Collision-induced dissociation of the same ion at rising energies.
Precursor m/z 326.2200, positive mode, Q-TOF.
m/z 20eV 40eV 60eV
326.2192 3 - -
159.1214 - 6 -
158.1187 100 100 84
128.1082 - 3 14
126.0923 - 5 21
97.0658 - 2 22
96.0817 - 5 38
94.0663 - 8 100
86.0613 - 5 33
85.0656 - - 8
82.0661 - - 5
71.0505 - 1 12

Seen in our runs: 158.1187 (C8H16NO2+) tops the low-energy scan, 94.0663 (C6H8N+) tops the high-energy scan.
Q: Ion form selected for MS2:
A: [M+H]+
Q: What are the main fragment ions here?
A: 158.1187 C8H16NO2+, 128.1082 C7H14NO+, 126.0923 C7H12NO+, 97.0658 C6H9O+, 96.0817 C6H10N+, 94.0663 C6H8N+, 86.0613 C4H8NO+, 71.0505 C4H7O+
Q: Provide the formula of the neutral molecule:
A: C15H27N5O3
Q: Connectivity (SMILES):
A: COCC1CC(OC)CN1Cc1nnnn1CC1CCOCC1
